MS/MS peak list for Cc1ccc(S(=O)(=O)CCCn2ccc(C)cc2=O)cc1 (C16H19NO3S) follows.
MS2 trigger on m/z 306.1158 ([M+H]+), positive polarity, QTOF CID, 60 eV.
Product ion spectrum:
Mz 77.040 rel_int 0.03;
Mz 91.055 rel_int 1.00;
Mz 92.054 rel_int 0.13;
Mz 94.066 rel_int 0.16;
Mz 111.028 rel_int 0.03;
Mz 122.061 rel_int 0.04;
Mz 139.022 rel_int 0.09;
Mz 150.092 rel_int 0.04
